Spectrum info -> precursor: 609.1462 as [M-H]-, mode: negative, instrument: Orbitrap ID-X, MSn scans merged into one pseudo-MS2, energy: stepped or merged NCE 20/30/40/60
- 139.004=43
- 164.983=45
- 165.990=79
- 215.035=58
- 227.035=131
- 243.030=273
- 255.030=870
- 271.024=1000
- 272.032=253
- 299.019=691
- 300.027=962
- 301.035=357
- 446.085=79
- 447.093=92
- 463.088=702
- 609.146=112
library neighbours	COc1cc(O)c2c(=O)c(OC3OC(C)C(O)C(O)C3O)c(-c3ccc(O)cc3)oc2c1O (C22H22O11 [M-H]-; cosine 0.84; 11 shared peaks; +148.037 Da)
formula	C27H30O16
neutral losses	C6H10O4 (an anhydro-deoxyhexose) to 463.088; C6H10O5 (an anhydrohexose) to 447.093
class	Flavonoids
smiles	CC1OC(Oc2cc(O)c3c(=O)c(OC4OC(CO)C(O)C(O)C4O)c(-c4ccc(O)cc4)oc3c2O)C(O)C(O)C1O
name	Sinocrassoside C1
reported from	Sinocrassula indica, Sedum sarmentosum
